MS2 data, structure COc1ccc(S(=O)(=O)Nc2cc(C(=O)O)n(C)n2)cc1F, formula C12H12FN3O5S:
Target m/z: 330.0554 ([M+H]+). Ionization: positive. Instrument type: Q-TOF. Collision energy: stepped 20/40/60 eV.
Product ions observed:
# large, 30-100%
140.046, 141.052, 264.079, 330.056 [C12H13FN3O5S+]
# medium, 5-30%
96.056 [C4H6N3+], 98.024, 125.040 [C7H6FO+], 179.062, 189.002 [C7H6FO3S+], 190.042, 204.008, 205.065, 220.089
# small, 0-5%
95.029 [C6H4F+], 124.051 [C5H6N3O+], 126.048
